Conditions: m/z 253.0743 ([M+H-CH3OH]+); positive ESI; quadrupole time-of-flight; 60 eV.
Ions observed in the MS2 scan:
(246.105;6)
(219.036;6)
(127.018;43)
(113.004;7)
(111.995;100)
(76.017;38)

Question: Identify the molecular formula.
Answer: C13H17ClN2O3
Question: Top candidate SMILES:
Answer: COCC1CC(OC)CN1C(=O)c1ccc(Cl)cn1
